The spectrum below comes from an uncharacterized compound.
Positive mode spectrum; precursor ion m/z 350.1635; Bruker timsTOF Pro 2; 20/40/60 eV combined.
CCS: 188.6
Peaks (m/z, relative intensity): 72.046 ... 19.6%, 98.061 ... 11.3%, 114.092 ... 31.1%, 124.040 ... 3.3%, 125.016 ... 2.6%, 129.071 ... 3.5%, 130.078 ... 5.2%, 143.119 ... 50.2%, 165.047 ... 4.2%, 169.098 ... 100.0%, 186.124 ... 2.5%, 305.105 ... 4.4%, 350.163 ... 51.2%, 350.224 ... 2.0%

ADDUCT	[M+H]+
FORMULA	C18H24ClN3O2
SMILES	CN(C)C(=O)C1CCN(C(=O)NC2CC(c3ccccc3Cl)C2)C1
